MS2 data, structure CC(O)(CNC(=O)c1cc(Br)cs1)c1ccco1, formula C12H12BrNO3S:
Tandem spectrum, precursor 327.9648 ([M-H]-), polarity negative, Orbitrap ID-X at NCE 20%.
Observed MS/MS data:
strong (>30%): 166.0500 [C8H8NO3-] 41.9980 [CNO-] 327.9638 [C12H11BrNO3S-] 160.9057 [C4H2BrS-]
medium (5-30%): 259.9375 [C8H7BrNO2S-]
weak (<5%): 98.0241 [C4H4NO2-] 84.0448 [C4H6NO-]
